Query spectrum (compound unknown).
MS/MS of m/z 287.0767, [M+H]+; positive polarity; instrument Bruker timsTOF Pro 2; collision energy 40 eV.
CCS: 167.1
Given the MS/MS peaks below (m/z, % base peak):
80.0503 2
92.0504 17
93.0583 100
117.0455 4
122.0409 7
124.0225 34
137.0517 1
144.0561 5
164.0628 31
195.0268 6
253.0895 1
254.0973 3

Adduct [M+H]+ -> M = 287.0767 - 1.0073 = 286.0694 Da
Accurate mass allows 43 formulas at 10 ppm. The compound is C14H11FN4S (+2.0 ppm, 11 rings plus double bonds).
Annotated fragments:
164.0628 C8H7FN3+, loss of C6H5NS
144.0561 C8H6N3+, loss of C6H6FNS
124.0225 C6H6NS+, loss of C8H6FN3
92.0504 C6H6N+, loss of C8H6FN3S
Spectrum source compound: Fc1ccccc1-c1nnc(SCc2cccnc2)[nH]1, C14H11FN4S.
